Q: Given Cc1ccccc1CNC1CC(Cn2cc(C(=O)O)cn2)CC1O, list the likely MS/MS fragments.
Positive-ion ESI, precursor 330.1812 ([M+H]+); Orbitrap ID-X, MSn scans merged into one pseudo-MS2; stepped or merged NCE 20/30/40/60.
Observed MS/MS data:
<5% | 53.0386 [C4H5+], 65.0385 [C5H5+], 114.0911 [C6H12NO+], 312.1709 [C18H22N3O2+], 330.1815 [C18H24N3O3+]
5-30% | 51.0229 [C4H3+], 77.0385 [C6H5+], 79.0541 [C6H7+], 95.0491 [C6H7O+], 103.0542 [C8H7+]
>30% | 105.0697 [C8H9+]
